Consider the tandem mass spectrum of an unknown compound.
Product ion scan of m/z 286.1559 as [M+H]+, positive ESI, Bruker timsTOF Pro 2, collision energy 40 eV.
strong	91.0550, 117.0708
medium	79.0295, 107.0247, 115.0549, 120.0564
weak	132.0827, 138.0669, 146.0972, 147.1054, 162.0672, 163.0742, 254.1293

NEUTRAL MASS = 285.1477
PRECURSOR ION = C16H20N3O2+
FRAGMENTS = 254.1293 C15H16N3O+; 120.0564 C6H6N3+; 117.0708 C9H9+; 115.0549 C9H7+; 107.0247 C5H3N2O+; 91.0550 C7H7+; 79.0295 C4H3N2+
NEUTRAL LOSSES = CH4O (methanol) to 254.1293
DIAGNOSTIC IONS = 91.0550 = benzyl/tropylium
FORMULA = C16H19N3O2
RDBE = 9
GROUPS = amide; methoxy; benzene ring
SMILES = COCC(Cc1ccccc1)N(C)C(=O)c1cnccn1
